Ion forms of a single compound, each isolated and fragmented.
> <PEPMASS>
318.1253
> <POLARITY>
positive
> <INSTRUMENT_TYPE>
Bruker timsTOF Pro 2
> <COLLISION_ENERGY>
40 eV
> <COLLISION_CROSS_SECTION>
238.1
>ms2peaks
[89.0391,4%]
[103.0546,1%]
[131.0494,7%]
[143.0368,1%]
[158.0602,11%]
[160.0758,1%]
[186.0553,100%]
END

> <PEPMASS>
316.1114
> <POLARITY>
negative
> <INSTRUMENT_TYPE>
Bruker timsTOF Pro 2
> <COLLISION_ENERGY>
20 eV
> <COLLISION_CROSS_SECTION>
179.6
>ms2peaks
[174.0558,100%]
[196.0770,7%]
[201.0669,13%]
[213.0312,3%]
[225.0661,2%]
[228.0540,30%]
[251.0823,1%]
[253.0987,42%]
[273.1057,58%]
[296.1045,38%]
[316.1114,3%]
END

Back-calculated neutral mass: 317.1180 from 318.1253 as [M+H]+, 317.1187 from 316.1114 as [M-H]-.
Formula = C16H16FN3O3
Fragments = from the [M+H]+ precursor, 186.0553 C11H8NO2+, 158.0602 C10H8NO+
Smiles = C1C(F)CC(C(N)=O)N1C(=O)c1cn(C)c(=O)c2ccccc12
